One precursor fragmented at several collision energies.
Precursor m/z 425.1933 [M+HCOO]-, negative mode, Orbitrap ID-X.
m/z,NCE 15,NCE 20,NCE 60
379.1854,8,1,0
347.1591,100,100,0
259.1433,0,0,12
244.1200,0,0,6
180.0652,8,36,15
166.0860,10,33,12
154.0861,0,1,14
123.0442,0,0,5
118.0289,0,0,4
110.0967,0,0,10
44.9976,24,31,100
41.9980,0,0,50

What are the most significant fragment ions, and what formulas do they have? 259.1433 C15H19N2O2-; 154.0861 C8H12NO2-; 110.0967 C7H12N-; 44.9976 CHO2-; 41.9980 CNO-. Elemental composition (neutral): C19H28N2O6. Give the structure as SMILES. COC(=O)C(CC(C)C)NC(=O)CCNC(=O)c1ccc(OC)c(OC)c1.
